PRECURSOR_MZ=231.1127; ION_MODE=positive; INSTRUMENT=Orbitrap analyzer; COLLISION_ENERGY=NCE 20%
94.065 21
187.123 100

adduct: [M+H]+
formula: C13H14N2O2
groups: carboxylic acid, pyridine
smiles: Cc1cc(C(=O)O)c(C)n1Cc1ccccn1
